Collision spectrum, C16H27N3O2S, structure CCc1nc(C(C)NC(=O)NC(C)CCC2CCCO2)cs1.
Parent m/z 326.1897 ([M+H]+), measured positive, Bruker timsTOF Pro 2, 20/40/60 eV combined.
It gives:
85.0107 / 10, 107.0495 / 2, 125.0299 / 7, 127.1123 / 2, 135.0444 / 3, 140.0535 / 100, 142.0499 / 5, 144.1388 / 4, 157.0801 / 20, 170.1185 / 3, 183.0593 / 5, 326.1898 / 3
